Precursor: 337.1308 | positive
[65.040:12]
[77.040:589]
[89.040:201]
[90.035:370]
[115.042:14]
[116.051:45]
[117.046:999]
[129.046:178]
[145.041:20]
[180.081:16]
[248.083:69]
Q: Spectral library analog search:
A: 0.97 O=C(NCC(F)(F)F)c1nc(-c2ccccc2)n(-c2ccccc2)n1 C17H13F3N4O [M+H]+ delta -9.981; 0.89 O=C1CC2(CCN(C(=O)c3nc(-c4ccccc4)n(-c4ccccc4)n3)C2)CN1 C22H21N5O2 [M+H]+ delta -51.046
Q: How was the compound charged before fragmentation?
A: [M+H]+
Q: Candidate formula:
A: C18H16N4O3
Q: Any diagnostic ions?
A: 77.040 = phenyl
Q: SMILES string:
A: CN(CC(=O)O)C(=O)c1nc(-c2ccccc2)n(-c2ccccc2)n1
Q: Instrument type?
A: Bruker timsTOF Pro 2
Q: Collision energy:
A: 60 eV
Q: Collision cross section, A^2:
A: 180.3
